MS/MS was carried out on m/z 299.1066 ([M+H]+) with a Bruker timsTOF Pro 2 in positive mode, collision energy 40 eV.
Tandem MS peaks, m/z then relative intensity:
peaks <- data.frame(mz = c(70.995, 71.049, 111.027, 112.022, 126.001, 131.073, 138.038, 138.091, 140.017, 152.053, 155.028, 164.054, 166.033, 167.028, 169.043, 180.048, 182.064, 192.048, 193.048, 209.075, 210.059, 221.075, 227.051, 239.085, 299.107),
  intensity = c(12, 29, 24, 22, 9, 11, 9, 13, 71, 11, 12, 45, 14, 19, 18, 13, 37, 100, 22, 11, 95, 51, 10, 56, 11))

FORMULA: C13H18N2O4S
SMILES: COC(=O)CNC(=O)c1sc(C2CCCOC2)nc1C
NAME: methyl 2-{[4-methyl-2-(oxan-3-yl)-1,3-thiazol-5-yl]formamido}acetate
